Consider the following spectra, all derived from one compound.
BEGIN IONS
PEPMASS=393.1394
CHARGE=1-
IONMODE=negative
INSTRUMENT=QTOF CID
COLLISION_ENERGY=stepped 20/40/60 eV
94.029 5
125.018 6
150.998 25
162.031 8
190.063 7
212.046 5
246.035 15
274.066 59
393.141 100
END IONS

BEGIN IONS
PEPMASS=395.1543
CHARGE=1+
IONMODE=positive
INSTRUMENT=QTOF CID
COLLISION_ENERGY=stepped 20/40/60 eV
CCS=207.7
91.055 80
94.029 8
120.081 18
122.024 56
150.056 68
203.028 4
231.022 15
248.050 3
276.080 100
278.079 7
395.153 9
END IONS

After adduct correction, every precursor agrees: 394.1467 from 393.1394 as [M-H]-; 394.1470 from 395.1543 as [M+H]+.
formula: C21H22N4O2S
fragments: from the [M+H]+ precursor, 231.022 C11H7N2O2S+; 150.056 C8H8NO2+; 122.024 C6H4NO2+; 120.081 C8H10N+; 91.055 C7H7+
name: N-{5-benzyl-4H,5H,6H,7H-[1,3]thiazolo[5,4-c]pyridin-2-yl}-6-ethoxypyridine-3-carboxamide
smiles: CCOc1ccc(C(=O)Nc2nc3c(s2)CN(Cc2ccccc2)CC3)cn1
